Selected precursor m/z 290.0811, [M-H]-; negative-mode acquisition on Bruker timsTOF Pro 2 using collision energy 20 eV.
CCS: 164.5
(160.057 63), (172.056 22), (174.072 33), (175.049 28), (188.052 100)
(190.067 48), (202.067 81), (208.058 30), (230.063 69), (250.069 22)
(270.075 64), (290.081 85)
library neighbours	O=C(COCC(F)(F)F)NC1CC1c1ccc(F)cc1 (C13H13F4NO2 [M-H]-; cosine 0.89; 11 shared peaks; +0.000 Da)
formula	C13H13F4NO2
precursor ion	C13H12F4NO2-
fragments	230.063 C13H9FNO2-, 202.067 C12H9FNO-, 188.052 C11H7FNO-
smiles	O=C(COCC(F)(F)F)NC1CC1c1cccc(F)c1
